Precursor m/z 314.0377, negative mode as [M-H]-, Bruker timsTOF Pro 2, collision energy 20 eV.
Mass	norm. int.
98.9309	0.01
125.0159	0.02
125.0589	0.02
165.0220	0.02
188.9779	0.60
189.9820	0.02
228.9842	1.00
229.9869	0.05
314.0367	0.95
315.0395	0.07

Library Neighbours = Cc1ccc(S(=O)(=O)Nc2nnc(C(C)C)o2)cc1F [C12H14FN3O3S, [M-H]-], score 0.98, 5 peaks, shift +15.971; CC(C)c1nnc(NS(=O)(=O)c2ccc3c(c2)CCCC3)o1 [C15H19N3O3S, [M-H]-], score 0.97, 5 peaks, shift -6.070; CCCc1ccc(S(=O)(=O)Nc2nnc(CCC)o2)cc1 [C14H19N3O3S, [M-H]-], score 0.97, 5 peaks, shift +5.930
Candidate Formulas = C11H6FN9S (-0.4 ppm), C12H14ClN3O3S (+1.7 ppm), C16H11FNO3P (-3.4 ppm), C10H10FN5O4S (+3.9 ppm), C10H10F5N3OS (-4.8 ppm); 68 CHNOPSFCl formulas within 10 ppm
Formula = C12H14ClN3O3S
Fragments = 188.9779 C7H6ClO2S-
Rdbe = 7
Smiles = Cc1ccc(Cl)c(S(=O)(=O)Nc2nnc(C(C)C)o2)c1
